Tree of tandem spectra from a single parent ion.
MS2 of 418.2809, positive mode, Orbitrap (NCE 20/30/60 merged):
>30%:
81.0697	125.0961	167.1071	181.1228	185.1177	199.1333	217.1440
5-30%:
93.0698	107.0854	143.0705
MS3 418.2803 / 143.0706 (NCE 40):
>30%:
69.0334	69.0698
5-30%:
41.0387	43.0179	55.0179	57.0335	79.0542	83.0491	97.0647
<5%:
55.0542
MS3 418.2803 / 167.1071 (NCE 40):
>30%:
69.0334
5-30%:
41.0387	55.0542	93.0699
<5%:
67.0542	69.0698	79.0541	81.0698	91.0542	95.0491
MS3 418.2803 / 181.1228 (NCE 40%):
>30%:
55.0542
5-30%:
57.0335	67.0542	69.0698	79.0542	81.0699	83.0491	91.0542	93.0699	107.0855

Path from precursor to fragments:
C21H40NO7+, minus C14H29NO4 gives C7H11O3+
C21H40NO7+, minus C11H25NO5 gives C10H15O2+
C21H40NO7+, minus C10H23NO5 gives C11H17O2+
adduct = [M+NH4]+
formula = C21H36O7
class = Carboxylic acids and derivatives / Dicarboxylic acids and derivatives
np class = Polyketides / Polyethers
smiles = C(=O)(O)C(C)C1CCC(CC(C)OC(=O)C(C)C2CCC(CC(O)CC)O2)O1
name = Bonactin
main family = Streptomycetaceae
